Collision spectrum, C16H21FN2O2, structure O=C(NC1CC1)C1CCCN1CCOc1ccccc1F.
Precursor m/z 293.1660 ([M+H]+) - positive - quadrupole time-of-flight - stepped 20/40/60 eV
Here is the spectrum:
> 30 %: 208.1139 [C12H15FNO+]
5–30 %: 82.0657 [C5H8N+]; 96.0813 [C6H10N+]; 97.0889 [C6H11N+]; 293.1667 [C16H22FN2O2+]
≤ 5 %: 68.0502 [C4H6N+]; 139.0556 [C8H8FO+]
CCS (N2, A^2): 167.3
